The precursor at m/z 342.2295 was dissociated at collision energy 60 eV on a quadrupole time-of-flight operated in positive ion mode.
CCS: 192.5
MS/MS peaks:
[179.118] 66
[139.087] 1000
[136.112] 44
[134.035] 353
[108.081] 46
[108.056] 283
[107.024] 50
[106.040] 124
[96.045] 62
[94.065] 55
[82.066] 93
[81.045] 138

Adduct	[M+H]+
Formula	C19H27N5O
Groups	tertiary amine; nitrile; urea; piperidine; alkyne
Smiles	C1CN(CCC#C)CCC1NC(=O)Nc1cc(C#N)cn1C(C)(C)C
